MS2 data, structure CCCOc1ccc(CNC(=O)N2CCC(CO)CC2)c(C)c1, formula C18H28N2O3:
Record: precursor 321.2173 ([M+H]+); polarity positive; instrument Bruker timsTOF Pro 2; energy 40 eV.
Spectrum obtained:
- big peaks (above 30% of base peak): 121.065 [C8H9O+] 142.087 [C7H12NO2+]
- mid-size peaks (5-30%): 81.070 [C6H9+] 98.097 [C6H12N+] 99.081 [C6H11O+] 105.070 [C8H9+] 163.112 [C11H15O+]
Collision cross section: 186.2
